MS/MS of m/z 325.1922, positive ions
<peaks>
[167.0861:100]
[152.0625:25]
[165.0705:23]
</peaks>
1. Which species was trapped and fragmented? [M+H]+
2. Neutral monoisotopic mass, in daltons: 324.1838
3. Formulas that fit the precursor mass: C20H24N2O2 (+3.5 ppm), C17H28ClF3 (+5.4 ppm), C15H22F2N6 (-7.6 ppm); 26 CHNOPSFCl formulas within 10 ppm
4. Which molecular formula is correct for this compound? C20H24N2O2
5. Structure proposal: CC(C(=O)O)N1CCN(C(c2ccccc2)c2ccccc2)CC1
6. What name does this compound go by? 2-[4-(diphenylmethyl)piperazin-1-yl]propanoic acid
7. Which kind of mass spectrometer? Bruker timsTOF Pro 2
8. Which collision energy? 20/40/60 eV combined
9. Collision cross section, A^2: 179.1
